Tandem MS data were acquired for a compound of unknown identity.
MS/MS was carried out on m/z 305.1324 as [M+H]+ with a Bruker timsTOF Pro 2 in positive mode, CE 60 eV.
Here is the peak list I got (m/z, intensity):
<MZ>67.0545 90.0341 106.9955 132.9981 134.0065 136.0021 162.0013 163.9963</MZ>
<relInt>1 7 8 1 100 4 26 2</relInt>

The [M+H]+ assignment implies a neutral mass of 305.1324 - 1.0073 = 304.1251 Da.
Mass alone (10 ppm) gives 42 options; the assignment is C16H20N2O2S, error +1.9 ppm, RDBE 8.
Key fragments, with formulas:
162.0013 C8H4NOS+, loss of C8H17NO
134.0065 C7H4NS+, loss of C9H17NO2
90.0341 C6H4N+, loss of C10H17NO2S
The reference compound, CCCC1(CO)CCCN1C(=O)c1ccc2ncsc2c1, has the formula C16H20N2O2S.
